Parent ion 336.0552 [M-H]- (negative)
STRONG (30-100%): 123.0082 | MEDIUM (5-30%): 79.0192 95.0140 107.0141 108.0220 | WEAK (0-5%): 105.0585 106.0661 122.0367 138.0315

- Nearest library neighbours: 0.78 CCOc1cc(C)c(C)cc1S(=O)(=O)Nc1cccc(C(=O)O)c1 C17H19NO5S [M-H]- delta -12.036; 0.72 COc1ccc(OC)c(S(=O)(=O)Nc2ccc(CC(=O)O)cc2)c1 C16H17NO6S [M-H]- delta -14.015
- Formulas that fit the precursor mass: C10H18F3NO4S2 (-1.4 ppm), C15H15NO6S (+1.4 ppm), C16H17ClNO3P (-2.9 ppm), C9H16N5O5PS (+4.5 ppm), C23H12ClN (-9.9 ppm); 94 CHNOPSFCl formulas within 10 ppm
- What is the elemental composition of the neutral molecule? C15H15NO6S
- Write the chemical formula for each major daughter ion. 108.0220 C6H4O2-, 107.0141 C6H3O2-, 79.0192 C5H3O-
- What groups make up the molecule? carboxylic acid, phenol, methoxy, aniline nitrogen, sulfonamide, benzene ring
- Canonical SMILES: COc1ccc(O)c(S(=O)(=O)Nc2cccc(CC(=O)O)c2)c1
- Which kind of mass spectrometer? Bruker timsTOF Pro 2
- Which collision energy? 60 eV
- CCS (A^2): 173.3
